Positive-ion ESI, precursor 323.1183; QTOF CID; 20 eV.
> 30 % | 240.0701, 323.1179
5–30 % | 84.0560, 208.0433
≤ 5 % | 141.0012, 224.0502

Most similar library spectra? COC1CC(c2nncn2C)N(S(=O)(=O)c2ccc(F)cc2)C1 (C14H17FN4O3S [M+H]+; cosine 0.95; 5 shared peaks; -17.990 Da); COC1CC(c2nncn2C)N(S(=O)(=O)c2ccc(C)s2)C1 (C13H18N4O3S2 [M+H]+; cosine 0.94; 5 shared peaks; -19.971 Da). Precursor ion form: [M+H]+. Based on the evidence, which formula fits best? C14H18N4O3S. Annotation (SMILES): COC1CC(c2nncn2C)N(S(=O)(=O)c2ccccc2)C1. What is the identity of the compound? 3-[(2S,4R)-1-(benzenesulfonyl)-4-methoxypyrrolidin-2-yl]-4-methyl-4H-1,2,4-triazole.
